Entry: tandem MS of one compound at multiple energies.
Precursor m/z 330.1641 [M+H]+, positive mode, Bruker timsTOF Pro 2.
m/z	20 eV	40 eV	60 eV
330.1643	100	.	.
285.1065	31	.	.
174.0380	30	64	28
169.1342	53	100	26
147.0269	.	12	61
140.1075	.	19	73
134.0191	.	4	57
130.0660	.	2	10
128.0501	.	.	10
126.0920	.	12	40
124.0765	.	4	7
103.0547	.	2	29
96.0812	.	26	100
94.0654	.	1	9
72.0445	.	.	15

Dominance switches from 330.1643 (C18H24N3OS+) to 96.0812 (C6H10N+) across the collision energy range.
Which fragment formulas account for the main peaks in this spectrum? 285.1065 C16H17N2OS+, 174.0380 C10H8NS+, 169.1342 C9H17N2O+, 140.1075 C8H14NO+, 126.0920 C7H12NO+, 96.0812 C6H10N+, 72.0445 C3H6NO+. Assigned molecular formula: C18H23N3OS. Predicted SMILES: CN(C)C(=O)C1CCN(Cc2ncc(-c3ccccc3)s2)CC1.
